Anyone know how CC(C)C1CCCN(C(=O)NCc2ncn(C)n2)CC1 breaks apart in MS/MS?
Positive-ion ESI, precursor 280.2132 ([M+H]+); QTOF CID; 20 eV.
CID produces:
168.139=100 [C10H18NO+]
142.160=89 [C9H20N+]
139.062=88 [C5H7N4O+]
280.214=71 [C14H26N5O+]
96.056=15 [C4H6N3+]
126.092=7 [C7H12NO+]
112.076=4 [C6H10NO+]
151.112=4 [C10H15O+]
126.129=3 [C8H16N+]
112.112=2 [C7H14N+]
84.081=2 [C5H10N+]
123.117=2 [C9H15+]
